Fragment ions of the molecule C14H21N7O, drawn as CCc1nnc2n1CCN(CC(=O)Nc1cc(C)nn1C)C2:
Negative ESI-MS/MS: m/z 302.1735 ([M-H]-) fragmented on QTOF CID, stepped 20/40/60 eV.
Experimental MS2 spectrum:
95.050 4
110.072 34 C5H8N3-
121.052 4 C5H5N4-
134.062 3
191.095 9 C9H11N4O-
193.109 100 C9H13N4O-
302.173 66 C14H20N7O-
CCS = 188.9
